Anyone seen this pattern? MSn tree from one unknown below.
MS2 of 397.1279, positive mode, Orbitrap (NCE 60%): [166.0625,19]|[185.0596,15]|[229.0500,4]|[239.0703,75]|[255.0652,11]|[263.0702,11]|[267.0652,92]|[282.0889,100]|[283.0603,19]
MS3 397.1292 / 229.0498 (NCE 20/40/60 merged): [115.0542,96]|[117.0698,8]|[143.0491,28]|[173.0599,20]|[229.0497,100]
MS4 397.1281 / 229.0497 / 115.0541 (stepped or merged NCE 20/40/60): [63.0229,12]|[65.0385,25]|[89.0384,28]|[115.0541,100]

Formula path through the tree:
C22H21O7+, minus C9H12O3 gives C13H9O4+, minus C4H2O4 gives C9H7+
Q: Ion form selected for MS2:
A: [M+H-H2O]+
Q: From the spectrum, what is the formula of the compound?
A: C22H22O8
Q: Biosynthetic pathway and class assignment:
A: Shikimates and Phenylpropanoids; Lignans
Q: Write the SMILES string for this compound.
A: COc1cc(C2c3cc4c(cc3C(O)C3COC(=O)C23)OCO4)cc(OC)c1OC
Q: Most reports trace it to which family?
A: Berberidaceae
